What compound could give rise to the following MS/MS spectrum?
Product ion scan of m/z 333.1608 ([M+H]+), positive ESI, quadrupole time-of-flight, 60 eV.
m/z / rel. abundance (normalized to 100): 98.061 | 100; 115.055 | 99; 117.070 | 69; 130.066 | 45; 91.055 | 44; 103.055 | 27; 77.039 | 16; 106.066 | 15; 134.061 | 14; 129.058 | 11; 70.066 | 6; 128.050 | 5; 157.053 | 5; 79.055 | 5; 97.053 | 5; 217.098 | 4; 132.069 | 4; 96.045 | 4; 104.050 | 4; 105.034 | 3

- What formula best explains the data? C21H20N2O2
- What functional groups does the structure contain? amide; benzene ring
- What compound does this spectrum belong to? N-(2,3-dihydro-1H-inden-2-yl)-2,4-dimethyl-N-phenyl-1,3-oxazole-5-carboxamide
- Deduced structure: c12ccccc1CC(N(C(=O)c1oc(C)nc1C)c1ccccc1)C2
